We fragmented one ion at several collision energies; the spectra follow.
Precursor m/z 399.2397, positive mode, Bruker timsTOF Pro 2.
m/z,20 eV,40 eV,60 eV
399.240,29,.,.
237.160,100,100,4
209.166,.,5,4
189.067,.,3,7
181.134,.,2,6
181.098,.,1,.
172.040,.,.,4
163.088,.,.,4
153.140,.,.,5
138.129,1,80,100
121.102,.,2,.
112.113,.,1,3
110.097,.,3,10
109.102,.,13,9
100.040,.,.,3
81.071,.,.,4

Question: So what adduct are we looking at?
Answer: [M+H]+
Question: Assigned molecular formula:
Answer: C22H30N4O3
Question: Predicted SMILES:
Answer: CCOc1ccc(-c2noc(CCC(=O)N3CCC4(CCNCC4)CC3)n2)cc1
